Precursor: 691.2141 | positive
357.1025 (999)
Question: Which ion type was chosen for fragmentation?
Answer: [2M+Na]+
Question: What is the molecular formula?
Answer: C17H16F2N2O3
Question: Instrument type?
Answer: Bruker timsTOF Pro 2
Question: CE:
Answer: 20/40/60 eV combined
Question: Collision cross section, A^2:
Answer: 245.8
